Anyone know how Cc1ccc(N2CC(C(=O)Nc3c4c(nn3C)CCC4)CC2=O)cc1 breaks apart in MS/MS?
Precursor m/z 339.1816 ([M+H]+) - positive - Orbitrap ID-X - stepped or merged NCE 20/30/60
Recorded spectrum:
strong (>30%): 120.080 [C8H10N+] 192.113 [C10H14N3O+] 220.108 [C11H14N3O2+] 339.182 [C19H23N4O2+]
medium (5-30%): 122.096 [C8H12N+] 138.102 [C7H12N3+] 257.095
weak (<5%): 55.018 [C3H3O+] 91.054 [C7H7+] 109.039 [C5H5N2O+] 121.076 [C7H9N2+] 139.086 150.102 [C8H12N3+] 164.082 [C8H10N3O+] 174.091 [C11H12NO+] 192.078 232.108 [C12H14N3O2+]
